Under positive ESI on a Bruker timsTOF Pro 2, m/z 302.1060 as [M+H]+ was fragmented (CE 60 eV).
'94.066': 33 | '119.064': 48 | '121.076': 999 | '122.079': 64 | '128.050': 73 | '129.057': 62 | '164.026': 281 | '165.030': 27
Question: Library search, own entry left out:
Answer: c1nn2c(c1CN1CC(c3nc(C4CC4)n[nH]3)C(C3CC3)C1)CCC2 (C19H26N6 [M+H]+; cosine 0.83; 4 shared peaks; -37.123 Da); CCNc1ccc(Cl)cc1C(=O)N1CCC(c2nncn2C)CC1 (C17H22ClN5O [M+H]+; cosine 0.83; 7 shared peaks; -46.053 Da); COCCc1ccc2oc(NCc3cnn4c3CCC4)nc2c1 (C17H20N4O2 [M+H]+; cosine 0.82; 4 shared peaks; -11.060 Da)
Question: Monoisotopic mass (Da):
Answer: 301.0982
Question: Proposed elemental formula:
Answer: C16H16ClN3O
Question: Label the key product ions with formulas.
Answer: 164.026 C9H7ClN+; 129.057 C9H7N+; 128.050 C9H6N+; 121.076 C7H9N2+; 94.066 C6H8N+
Question: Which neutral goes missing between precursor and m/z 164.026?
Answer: C7H10N2O
Question: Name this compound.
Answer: 4-chloro-N-ethyl-2-{1H,2H,3H-pyrrolo[3,2-c]pyridine-1-carbonyl}aniline
Question: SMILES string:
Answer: CCNc1ccc(Cl)cc1C(=O)N1CCc2cnccc21
